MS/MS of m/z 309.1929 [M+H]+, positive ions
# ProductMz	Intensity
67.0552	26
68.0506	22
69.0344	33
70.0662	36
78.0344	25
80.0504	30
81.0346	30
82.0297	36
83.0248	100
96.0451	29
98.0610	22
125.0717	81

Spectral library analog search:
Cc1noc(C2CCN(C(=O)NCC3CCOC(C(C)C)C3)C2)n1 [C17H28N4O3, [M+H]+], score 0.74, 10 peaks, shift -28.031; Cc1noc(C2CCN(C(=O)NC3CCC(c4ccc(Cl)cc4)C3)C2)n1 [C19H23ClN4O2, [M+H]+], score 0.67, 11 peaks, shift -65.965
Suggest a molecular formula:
C15H24N4O3
Diagnostic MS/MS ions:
70.0662 = pyrrolinium (proline/pyrrolidine immonium)
Give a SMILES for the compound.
C1(NC(=O)N2CCC(c3nc(C)no3)C2)CCCC1OCC
Which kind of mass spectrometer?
Bruker timsTOF Pro 2
Collision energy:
60 eV
Collision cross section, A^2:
176.1
